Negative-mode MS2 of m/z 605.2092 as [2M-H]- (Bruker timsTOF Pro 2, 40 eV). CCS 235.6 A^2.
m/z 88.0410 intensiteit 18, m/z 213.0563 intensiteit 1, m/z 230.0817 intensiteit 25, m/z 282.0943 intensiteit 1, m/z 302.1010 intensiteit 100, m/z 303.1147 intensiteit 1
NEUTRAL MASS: 303.1082
FORMULA: C14H16F3NO3
FRAGMENTS: 302.1010 C14H15F3NO3-, 88.0410 C3H6NO2-
SMILES: c1(C(F)(F)F)ccc(C(C)CC(=O)NCCC(=O)O)cc1
